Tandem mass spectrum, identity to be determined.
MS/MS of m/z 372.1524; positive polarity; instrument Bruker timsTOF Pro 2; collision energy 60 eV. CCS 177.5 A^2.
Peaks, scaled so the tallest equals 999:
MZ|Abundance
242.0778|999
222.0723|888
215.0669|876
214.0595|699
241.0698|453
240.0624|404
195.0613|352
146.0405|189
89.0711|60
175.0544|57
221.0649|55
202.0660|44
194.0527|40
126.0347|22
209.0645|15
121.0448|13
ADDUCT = [M+H]+
FORMULA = C20H19F2N3O2
SMILES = CNC(=O)CNC(=O)CCc1c(-c2ccc(F)cc2)[nH]c2ccc(F)cc12
